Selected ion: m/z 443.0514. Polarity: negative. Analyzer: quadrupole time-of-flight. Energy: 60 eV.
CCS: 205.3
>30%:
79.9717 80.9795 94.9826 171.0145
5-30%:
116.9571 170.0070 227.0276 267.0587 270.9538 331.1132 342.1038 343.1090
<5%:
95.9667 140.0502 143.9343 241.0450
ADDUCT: [M-H]-
FORMULA: C18H21ClN2O5S2
SMILES: O=C(c1ccc(NS(=O)(=O)c2ccc(Cl)s2)cc1)N1CC(CO)C(CCO)C1
NAME: 5-chloro-N-{4-[3-(2-hydroxyethyl)-4-(hydroxymethyl)pyrrolidine-1-carbonyl]phenyl}thiophene-2-sulfonamide
